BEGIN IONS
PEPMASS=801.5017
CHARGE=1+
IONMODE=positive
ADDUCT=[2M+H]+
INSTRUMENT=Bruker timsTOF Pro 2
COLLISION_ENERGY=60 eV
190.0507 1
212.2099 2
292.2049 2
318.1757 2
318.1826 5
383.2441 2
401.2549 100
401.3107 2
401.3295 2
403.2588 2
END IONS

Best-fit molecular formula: C22H32N4O3
State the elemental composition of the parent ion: C44H65N8O6+
Note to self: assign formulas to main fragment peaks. 401.2549 C22H33N4O3+; 318.1826 C17H24N3O3+
double_bond_equivalents: 9
Annotation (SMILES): CC(C)N1CCN(C2CCN(C(=O)CC3Oc4ccccc4NC3=O)CC2)CC1
Name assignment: 2-(2-oxo-2-{4-[4-(propan-2-yl)piperazin-1-yl]piperidin-1-yl}ethyl)-3,4-dihydro-2H-1,4-benzoxazin-3-one
